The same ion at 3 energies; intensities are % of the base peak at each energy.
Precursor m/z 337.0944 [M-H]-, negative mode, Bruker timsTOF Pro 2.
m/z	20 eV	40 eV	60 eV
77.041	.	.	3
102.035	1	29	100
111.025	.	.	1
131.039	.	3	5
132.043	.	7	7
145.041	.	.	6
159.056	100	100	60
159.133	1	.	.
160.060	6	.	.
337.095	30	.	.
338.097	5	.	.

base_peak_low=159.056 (C9H7N2O-); base_peak_high=102.035 (C7H4N-)
Fragments	159.056 C9H7N2O-; 102.035 C7H4N-
Formula	C17H14N4O4
Smiles	Cc1c(NC(=O)Cc2n[nH]c(=O)c3ccccc23)cccc1[N+](=O)[O-]
